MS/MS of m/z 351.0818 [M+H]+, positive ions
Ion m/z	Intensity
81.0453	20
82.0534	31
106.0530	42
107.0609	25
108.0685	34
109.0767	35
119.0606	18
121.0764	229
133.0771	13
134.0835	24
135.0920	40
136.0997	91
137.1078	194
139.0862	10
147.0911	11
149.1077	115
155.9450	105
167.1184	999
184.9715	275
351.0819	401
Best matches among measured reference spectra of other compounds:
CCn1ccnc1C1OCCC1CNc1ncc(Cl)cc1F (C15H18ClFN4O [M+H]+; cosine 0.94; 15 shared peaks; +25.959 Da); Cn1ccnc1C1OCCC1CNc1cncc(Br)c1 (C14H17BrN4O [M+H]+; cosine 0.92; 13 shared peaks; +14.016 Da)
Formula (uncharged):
C15H19BrN4O
Label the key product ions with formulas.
184.9715 C6H6BrN2+; 167.1184 C9H15N2O+; 155.9450 C5H3BrN+; 149.1077 C9H13N2+; 137.1078 C8H13N2+; 136.0997 C8H12N2+; 121.0764 C7H9N2+; 106.0530 C6H6N2+
Proposed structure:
CCn1ccnc1C1OCCC1CNc1cncc(Br)c1
MS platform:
Bruker timsTOF Pro 2
Collision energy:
stepped 20/40/60 eV
Collision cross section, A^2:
174.0
